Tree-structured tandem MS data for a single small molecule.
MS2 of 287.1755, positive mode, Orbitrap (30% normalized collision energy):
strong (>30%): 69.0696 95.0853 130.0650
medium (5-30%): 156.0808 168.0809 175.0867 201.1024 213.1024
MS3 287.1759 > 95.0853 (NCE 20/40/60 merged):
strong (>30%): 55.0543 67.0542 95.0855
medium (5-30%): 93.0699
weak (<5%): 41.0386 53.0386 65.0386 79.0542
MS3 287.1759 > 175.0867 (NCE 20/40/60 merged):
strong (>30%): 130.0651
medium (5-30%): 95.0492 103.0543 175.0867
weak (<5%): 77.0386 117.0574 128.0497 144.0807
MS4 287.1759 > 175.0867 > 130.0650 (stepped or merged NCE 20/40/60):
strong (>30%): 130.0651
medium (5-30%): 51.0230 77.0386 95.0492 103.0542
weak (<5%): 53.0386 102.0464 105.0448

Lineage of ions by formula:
C17H23N2O2+ -(C10H12N2O2)-> C7H11+
C17H23N2O2+ -(C7H12O)-> C10H11N2O+ -(CH3NO)-> C9H8N+
What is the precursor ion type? [M+H]+. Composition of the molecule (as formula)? C17H22N2O2. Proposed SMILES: O1CCC(NC(=O)Cn2ccc3ccccc32)CC1(C)C.
